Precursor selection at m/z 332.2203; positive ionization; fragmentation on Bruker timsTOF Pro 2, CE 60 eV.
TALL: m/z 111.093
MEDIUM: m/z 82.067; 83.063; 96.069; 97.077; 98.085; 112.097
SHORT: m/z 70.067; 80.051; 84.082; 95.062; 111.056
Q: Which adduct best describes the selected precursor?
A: [M+H]+
Q: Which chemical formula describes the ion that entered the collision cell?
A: C16H26N7O+
Q: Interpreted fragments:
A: 111.093 C6H11N2+, 98.085 C5H10N2+, 97.077 C5H9N2+, 96.069 C5H8N2+, 95.062 C5H7N2+, 82.067 C5H8N+
Q: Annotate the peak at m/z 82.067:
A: C5H8N+
Q: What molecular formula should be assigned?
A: C16H25N7O
Q: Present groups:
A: tertiary amine; piperazine
Q: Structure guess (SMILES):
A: CCn1c(C)nnc1CN1CCN(C)C(c2nc(C3CC3)no2)C1
Q: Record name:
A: 2-(3-cyclopropyl-1,2,4-oxadiazol-5-yl)-4-[(4-ethyl-5-methyl-4H-1,2,4-triazol-3-yl)methyl]-1-methylpiperazine
